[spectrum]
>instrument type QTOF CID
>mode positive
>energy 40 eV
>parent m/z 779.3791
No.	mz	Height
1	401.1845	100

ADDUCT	[2M+Na]+
FORMULA	C23H26N2O3
FRAGMENTS	401.1845 C23H26N2NaO3+
